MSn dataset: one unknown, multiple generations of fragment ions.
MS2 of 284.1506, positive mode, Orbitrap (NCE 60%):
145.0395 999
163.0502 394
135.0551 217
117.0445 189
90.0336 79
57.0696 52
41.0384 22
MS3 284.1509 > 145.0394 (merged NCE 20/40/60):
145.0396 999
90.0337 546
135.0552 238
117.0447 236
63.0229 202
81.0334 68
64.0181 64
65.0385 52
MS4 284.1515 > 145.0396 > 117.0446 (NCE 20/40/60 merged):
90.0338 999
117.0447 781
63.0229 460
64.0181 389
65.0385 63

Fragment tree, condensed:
C15H18N5O+ -(C7H13N3)-> C8H5N2O+ -(CO)-> C7H5N2+
Adduct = [M+H]+
Formula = C15H17N5O
Smiles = CC(C)Cn1cc(NC(=O)c2ncn3ccccc23)cn1
